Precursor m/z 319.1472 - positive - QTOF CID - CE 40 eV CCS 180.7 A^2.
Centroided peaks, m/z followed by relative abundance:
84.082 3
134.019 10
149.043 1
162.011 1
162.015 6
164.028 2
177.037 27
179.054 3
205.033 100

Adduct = [M+H]+
Neutral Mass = 318.1402
Precursor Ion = C17H23N2O2S+
Fragments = 205.033 C11H9O2S+, 177.037 C10H9OS+, 162.015 C9H6OS+, 134.019 C8H6S+, 84.082 C5H10N+
Diagnostic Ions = 84.082 = tetrahydropyridinium (piperidine type)
Formula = C17H22N2O2S
Rdbe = 8
Groups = amide, methoxy, secondary amine, benzene ring, piperidine, thiophene
Name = 5-methoxy-N,3-dimethyl-N-(piperidin-4-yl)-1-benzothiophene-2-carboxamide
Smiles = COc1ccc2sc(C(=O)N(C)C3CCNCC3)c(C)c2c1
